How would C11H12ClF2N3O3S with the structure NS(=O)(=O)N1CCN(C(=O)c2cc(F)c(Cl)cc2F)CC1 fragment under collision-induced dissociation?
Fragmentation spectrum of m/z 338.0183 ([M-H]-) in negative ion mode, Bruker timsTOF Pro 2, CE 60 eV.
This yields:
77.9653/33.4 = NO2S-; 78.9734/5.5 = HNO2S-; 126.9758/100.0 = C6HClF-; 146.9818/35.4 = C6H2ClF2-
